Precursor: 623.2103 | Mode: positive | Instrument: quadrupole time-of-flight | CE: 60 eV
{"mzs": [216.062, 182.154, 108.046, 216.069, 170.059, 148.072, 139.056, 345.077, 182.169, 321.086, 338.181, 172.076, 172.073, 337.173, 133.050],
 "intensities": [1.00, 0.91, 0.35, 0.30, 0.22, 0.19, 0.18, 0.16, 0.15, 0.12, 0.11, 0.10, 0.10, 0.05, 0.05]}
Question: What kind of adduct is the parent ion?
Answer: [2M+Na]+
Question: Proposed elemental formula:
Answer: C16H16N2O4
Question: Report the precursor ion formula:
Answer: C32H32N4NaO8+
Question: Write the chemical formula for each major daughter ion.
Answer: 172.073 C9H11NNaO+, 108.046 C6H6NO+
Question: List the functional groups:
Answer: carboxylic acid; amide; benzene ring
Question: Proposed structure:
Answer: C1(C(=O)O)c2ccccc2OCCN1C(=O)c1c[nH]cc1C
